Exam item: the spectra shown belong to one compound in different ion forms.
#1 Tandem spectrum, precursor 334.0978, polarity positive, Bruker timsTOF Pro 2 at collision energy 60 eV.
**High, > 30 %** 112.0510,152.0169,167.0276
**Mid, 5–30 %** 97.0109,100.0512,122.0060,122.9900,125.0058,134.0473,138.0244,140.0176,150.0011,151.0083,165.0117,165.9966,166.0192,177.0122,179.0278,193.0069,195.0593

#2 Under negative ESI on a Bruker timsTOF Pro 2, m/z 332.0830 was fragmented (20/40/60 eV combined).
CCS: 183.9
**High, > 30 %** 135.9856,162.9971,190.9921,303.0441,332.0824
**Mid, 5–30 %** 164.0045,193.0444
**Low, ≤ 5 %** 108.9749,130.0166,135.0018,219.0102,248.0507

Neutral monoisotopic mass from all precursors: 333.0905 from 334.0978 as [M+H]+; 333.0903 from 332.0830 as [M-H]-.
Provide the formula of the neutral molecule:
C14H15N5O3S
Annotate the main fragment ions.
from the [M+H]+ precursor, 179.0278 C8H7N2OS+, 167.0276 C7H7N2OS+, 152.0169 C7H6NOS+, 150.0011 C7H4NOS+, 112.0510 C4H6N3O+
Any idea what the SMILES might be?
C(=O)(Cn1ncn(C)c1=O)Nc1nc2ccc(OCC)cc2s1
